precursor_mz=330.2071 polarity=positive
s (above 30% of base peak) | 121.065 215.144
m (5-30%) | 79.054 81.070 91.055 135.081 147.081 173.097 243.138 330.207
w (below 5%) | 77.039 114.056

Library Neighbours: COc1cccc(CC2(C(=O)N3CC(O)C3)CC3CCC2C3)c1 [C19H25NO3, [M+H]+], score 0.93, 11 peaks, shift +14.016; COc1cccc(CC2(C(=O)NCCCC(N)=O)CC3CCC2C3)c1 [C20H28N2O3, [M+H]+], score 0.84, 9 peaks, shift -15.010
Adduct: [M+H]+
Candidate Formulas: C13H27N7OS (+0.1 ppm), C20H27NO3 (+2.2 ppm), C18H24FN5 (-5.3 ppm); 18 CHNOPSFCl formulas within 10 ppm
Formula: C20H27NO3
Fragments: 243.138 C16H19O2+, 215.144 C15H19O+, 173.097 C12H13O+, 147.081 C10H11O+, 121.065 C8H9O+, 91.055 C7H7+, 81.070 C6H9+, 79.054 C6H7+
Neutral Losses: C4H9NO (morpholine) to 243.138
Diagnostic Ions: 91.055 = benzyl/tropylium; 77.039 = phenyl
Rdbe: 8
Smiles: COc1cccc(CC2(C(=O)N3CCOCC3)CC3CCC2C3)c1
Instrument: Bruker timsTOF Pro 2
Collision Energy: 20/40/60 eV combined
Ccs: 174.4
